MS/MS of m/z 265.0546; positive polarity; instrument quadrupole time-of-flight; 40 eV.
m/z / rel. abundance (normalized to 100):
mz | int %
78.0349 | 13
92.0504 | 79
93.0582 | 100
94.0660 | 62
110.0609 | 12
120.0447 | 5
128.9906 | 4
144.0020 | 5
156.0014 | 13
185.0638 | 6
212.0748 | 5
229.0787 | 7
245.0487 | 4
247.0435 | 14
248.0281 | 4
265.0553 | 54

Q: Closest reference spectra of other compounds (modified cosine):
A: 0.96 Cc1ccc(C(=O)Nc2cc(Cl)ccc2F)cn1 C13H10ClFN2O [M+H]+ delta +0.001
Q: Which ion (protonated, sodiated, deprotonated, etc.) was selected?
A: [M+H]+
Q: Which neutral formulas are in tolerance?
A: C13H10ClFN2O (+2.9 ppm), C11H9FN4OS (-3.0 ppm), C5H8F4N4O4 (-3.2 ppm); 37 CHNOPSFCl formulas within 10 ppm
Q: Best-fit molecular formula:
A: C13H10ClFN2O
Q: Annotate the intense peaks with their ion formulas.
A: 247.0435 C13H9ClFN2+, 229.0787 C13H10FN2O+, 156.0014 C7H4ClFN+
Q: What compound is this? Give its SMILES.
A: c1cc(C)ncc1C(=O)Nc1cccc(Cl)c1F
